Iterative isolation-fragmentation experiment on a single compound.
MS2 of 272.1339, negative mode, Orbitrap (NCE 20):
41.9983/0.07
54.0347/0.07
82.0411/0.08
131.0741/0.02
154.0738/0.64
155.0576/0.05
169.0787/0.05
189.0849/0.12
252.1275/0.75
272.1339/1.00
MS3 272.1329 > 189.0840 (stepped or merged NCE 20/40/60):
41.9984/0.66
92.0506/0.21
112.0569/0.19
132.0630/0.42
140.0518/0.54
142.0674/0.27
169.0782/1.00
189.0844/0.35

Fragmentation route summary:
C11H16F2N5O- -(C3H5N3)-> C8H11F2N2O-
What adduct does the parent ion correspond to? [M-H]-. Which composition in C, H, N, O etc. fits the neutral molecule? C11H17F2N5O. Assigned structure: C1CC(NC(=O)NCc2cnnn2C)CCC1(F)F.
